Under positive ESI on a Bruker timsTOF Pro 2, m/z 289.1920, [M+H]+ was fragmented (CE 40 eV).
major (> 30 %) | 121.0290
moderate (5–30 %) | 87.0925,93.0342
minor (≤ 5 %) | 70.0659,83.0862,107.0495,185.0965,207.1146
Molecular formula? C17H24N2O2
Give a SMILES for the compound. NC1CCN(C(=O)c2ccccc2OC2CCCCC2)C1
Compound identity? 1-[2-(cyclohexyloxy)benzoyl]pyrrolidin-3-amine
